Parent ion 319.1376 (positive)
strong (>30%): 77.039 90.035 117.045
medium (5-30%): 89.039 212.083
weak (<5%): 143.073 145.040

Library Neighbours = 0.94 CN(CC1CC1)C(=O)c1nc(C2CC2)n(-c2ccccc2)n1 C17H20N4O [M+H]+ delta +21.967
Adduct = [M+H]+
Formula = C16H16F2N4O
Precursor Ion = C16H17F2N4O+
Fragments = 212.083 C12H10N3O+, 77.039 C6H5+
Groups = amide, benzene ring
Smiles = O=C(NC1(C(F)F)CC1)c1nc(C2CC2)n(-c2ccccc2)n1
Name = 5-cyclopropyl-N-[1-(difluoromethyl)cyclopropyl]-1-phenyl-1H-1,2,4-triazole-3-carboxamide
Instrument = Bruker timsTOF Pro 2
Collision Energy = 60 eV
Ccs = 179.5
